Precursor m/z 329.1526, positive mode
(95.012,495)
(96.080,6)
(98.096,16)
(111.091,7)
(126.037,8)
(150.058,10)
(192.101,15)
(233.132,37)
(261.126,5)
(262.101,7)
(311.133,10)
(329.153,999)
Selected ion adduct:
[M+H]+
State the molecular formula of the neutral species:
C15H24N2O4S
Main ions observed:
233.132 C10H21N2O2S+; 95.012 C5H3O2+
Count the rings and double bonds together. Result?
5
Tentative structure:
CCCCS(=O)(=O)NCC1CCN(C(=O)c2ccoc2)CC1
Which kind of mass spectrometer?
Orbitrap ID-X
Which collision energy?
NCE 20%
